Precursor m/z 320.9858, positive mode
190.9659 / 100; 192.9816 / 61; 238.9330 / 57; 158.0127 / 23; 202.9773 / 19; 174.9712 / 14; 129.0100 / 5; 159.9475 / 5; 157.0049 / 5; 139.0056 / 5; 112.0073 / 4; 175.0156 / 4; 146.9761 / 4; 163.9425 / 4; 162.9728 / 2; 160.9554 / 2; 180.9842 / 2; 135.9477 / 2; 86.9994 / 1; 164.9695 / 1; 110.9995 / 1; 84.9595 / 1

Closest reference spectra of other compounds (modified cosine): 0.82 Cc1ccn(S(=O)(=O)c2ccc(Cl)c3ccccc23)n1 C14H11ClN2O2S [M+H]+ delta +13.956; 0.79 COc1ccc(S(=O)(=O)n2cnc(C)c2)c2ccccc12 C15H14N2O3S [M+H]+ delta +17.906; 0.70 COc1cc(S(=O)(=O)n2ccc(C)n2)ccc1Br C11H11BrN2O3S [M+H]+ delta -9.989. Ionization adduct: [M+H]+. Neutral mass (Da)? 319.9789. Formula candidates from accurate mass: C11H10Cl2N2O3S (-1.2 ppm), C10H7ClF5O2P (-2.2 ppm), C15H6F2O2S2 (+2.5 ppm), C12H11Cl2O4P (+4.1 ppm); 41 CHNOPSFCl formulas within 5 ppm. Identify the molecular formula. C11H10Cl2N2O3S. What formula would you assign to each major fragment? 238.9330 C7H5Cl2O3S+; 174.9712 C7H5Cl2O+; 159.9475 C6H2Cl2O+; 146.9761 C6H5Cl2+. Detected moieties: methoxy; benzene ring; pyrazole; aryl chloride. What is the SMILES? n1(S(=O)(=O)c2cc(Cl)c(OC)cc2Cl)ccc(C)n1. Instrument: Orbitrap ID-X. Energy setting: NCE 30.
